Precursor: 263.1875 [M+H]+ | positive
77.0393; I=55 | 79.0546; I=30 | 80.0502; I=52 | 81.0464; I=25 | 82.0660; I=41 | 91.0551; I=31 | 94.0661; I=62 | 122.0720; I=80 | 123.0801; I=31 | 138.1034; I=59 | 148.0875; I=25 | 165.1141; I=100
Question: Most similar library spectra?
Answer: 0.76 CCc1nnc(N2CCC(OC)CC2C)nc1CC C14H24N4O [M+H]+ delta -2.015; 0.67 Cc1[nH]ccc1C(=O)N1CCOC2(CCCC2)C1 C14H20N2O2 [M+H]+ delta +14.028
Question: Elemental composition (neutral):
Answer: C14H22N4O
Question: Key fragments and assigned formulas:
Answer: 165.1141 C8H13N4+; 138.1034 C7H12N3+; 122.0720 C6H8N3+; 94.0661 C6H8N+; 91.0551 C7H7+; 82.0660 C5H8N+; 80.0502 C5H6N+; 77.0393 C6H5+
Question: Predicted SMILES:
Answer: CCc1nnc(N2CCC3(CCO3)CC2)nc1CC
Question: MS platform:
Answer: Bruker timsTOF Pro 2
Question: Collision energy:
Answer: 60 eV
